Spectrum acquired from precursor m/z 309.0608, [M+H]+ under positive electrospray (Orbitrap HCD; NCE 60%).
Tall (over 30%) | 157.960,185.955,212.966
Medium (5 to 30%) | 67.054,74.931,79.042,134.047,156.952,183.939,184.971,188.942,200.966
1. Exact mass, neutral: 308.0524
2. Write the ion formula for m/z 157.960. C5H5BrN+
3. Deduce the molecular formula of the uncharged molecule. C14H17BrN2O
4. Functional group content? amide, pyridine, aryl bromide
5. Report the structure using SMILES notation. O=C(NCCC1=CCCCC1)c1cncc(Br)c1
